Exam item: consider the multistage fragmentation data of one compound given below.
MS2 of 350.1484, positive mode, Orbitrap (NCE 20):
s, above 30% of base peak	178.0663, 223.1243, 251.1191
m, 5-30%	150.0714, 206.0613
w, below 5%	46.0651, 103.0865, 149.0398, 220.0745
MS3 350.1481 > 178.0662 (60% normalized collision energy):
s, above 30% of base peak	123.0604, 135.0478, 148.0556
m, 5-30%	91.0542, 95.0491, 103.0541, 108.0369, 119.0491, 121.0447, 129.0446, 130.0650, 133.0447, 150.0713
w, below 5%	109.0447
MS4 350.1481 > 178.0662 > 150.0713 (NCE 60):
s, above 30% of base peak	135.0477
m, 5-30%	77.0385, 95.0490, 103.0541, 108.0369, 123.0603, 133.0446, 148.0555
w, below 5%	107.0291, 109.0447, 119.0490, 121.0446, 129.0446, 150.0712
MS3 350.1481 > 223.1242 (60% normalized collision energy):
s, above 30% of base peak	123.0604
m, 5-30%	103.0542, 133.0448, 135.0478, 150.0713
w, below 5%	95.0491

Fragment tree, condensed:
C15H20F4N3O2+ -(C5H11F3N2O)-> C10H9FNO+ -(CO)-> C9H9FN+
C15H20F4N3O2+ -(C3H4F3NO)-> C12H16FN2O+
1. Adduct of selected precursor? [M+H]+
2. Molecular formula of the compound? C15H19F4N3O2
3. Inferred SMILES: CCNC(=O)CNC(=O)C(NCC(F)(F)F)c1ccc(F)cc1C
